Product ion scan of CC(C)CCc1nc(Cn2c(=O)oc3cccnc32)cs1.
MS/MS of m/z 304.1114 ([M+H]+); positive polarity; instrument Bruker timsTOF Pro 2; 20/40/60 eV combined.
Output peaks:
ms2 <- data.frame(mass_to_charge = c(70.995, 81.070, 98.097, 112.022, 125.030, 168.085, 170.081, 304.111),
  height = c(19, 4, 2, 16, 6, 100, 5, 5))
CCS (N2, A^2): 169.1
